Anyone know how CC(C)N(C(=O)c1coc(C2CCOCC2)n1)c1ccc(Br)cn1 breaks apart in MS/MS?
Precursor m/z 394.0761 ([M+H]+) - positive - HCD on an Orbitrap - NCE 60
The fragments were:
173.9553 (100), 150.0552 (71, C8H8NO2+), 94.0652 (66, C6H8N+), 239.9772 (65, C8H7BrN3O+), 152.0708 (48, C8H10NO2+), 106.0652 (43, C7H8N+), 67.0542 (42, C5H7+), 122.0601 (39, C7H8NO+), 96.0808 (37, C6H10N+), 124.0758 (31, C7H10NO+), 79.0542 (31), 134.0602 (30, C8H8NO+), 155.9445 (25, C5H3BrN+), 179.0819 (23, C9H11N2O2+), 162.0551 (18, C9H8NO2+)
